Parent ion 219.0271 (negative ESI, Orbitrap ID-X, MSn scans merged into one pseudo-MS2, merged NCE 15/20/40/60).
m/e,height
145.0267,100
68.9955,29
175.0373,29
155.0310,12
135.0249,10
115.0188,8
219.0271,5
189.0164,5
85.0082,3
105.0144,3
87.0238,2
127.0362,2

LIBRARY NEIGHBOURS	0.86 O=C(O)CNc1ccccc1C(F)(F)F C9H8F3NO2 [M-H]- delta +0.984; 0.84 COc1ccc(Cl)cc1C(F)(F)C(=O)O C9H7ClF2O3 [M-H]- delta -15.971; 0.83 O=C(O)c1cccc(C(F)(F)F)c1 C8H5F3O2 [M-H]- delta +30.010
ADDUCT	[M-H]-
CANDIDATE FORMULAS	C7H9F5S (-0.6 ppm), C6H12Cl2F2N2 (-0.8 ppm), C15H8S (-1.3 ppm), C9H7F3O3 (-1.6 ppm), C12H6F2O2 (+3.6 ppm); 8 CHNOPSFCl formulas within 5 ppm
FORMULA	C9H7F3O3
FRAGMENTS	175.0373 C8H6F3O-; 145.0267 C7H4F3-; 68.9955 CF3-
SMILES	C(=O)(O)c1ccc(C(F)(F)F)cc1OC
